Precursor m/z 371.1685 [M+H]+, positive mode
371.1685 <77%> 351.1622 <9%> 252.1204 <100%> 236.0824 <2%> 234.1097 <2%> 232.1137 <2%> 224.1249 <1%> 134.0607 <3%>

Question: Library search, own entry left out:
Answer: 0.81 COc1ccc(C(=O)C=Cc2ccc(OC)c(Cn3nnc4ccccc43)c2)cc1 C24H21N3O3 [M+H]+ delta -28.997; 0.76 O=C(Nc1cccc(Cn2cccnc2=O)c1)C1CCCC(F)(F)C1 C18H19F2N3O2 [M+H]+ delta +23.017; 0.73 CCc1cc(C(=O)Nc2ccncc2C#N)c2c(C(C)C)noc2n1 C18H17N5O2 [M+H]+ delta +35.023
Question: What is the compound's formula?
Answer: C20H20F2N4O
Question: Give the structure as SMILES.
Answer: O=C(NCC1CCC(F)(F)C1)c1ccc(Cn2nnc3ccccc32)cc1
Question: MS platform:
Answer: Bruker timsTOF Pro 2
Question: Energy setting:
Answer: 20 eV
Question: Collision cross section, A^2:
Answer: 196.7
